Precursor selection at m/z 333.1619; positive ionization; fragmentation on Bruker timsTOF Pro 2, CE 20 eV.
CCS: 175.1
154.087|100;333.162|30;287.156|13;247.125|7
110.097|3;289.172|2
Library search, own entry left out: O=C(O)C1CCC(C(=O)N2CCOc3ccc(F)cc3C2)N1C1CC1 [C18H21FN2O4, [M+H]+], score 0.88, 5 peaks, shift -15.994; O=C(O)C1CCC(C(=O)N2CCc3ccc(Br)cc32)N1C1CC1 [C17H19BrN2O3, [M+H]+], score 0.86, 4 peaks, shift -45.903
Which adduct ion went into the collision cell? [M+H]+
Candidate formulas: C18H21FN2O3 (+3.0 ppm), C13H24N4O4S (+8.4 ppm), C23H21FO (-9.1 ppm); 53 CHNOPSFCl formulas within 10 ppm
Elemental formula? C18H21FN2O3
RDBE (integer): 9
Which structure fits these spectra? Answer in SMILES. O=C(O)C1CCC(C(=O)N2CCCc3cc(F)ccc32)N1C1CC1
